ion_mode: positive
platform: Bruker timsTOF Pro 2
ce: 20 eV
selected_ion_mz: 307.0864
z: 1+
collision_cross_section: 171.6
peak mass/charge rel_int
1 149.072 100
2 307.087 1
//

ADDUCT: [M+H]+
NEUTRAL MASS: 306.0787
FORMULA: C13H14N4O3S
FRAGMENTS: 149.072 C8H9N2O+
SMILES: C(=O)(NCc1nc(C(=O)O)cs1)c1cnn2c1CCCC2
